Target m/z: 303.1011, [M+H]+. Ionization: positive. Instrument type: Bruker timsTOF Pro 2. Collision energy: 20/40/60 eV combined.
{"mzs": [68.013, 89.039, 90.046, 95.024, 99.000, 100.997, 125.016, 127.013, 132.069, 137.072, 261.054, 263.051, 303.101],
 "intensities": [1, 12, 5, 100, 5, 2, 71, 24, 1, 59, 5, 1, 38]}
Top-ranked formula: C15H15ClN4O. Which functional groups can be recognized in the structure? benzene ring; pyrazole; aryl chloride. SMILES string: CC(C)n1cc(-c2nc(Cc3ccccc3Cl)no2)cn1.
